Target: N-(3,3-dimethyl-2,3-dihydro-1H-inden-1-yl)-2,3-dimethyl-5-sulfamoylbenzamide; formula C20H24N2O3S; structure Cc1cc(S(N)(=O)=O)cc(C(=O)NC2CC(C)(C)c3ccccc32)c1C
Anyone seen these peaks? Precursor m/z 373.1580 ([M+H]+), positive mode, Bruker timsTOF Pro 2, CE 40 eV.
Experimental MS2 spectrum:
91.0546	5	C7H7+
105.0700	5	C8H9+
117.0704	16	C9H9+
130.0783	4	C10H10+
143.0865	3	C11H11+
145.1017	100	C11H13+
148.0760	11	C9H10NO+
212.0372	3	C9H10NO3S+
Collision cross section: 196.9
